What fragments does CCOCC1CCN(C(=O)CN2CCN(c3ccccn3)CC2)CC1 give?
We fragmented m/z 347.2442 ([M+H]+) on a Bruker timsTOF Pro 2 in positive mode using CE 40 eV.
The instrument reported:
{"peaks": [[78.0345, 3, "C5H4N+"], [82.0660, 6, "C5H8N+"], [95.0614, 7, "C5H7N2+"], [119.0614, 7, "C7H7N2+"], [121.0768, 100, "C7H9N2+"], [133.0765, 2, "C8H9N2+"], [145.0769, 5, "C9H9N2+"], [147.0925, 73, "C9H11N2+"], [156.1394, 3, "C9H18NO+"], [161.0957, 3], [176.1191, 52, "C10H14N3+"]]}
